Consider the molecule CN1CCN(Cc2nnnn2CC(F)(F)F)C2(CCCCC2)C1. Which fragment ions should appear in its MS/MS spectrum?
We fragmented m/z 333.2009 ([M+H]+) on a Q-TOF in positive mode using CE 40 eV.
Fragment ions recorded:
                mz  RelativeIntensity              label
          181.1706                100          C11H21N2+
          124.1127                 41            C8H14N+
          138.1281                 22            C9H16N+
           95.0865                 13             C7H11+
          152.1441                 10           C10H18N+
          137.0330                  8
           99.0929                  4           C5H11N2+
          150.1283                  4           C10H16N+
           85.0766                  3            C4H9N2+
          110.0973                  3            C7H12N+
           98.0848                  2           C5H10N2+
CCS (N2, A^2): 171.5
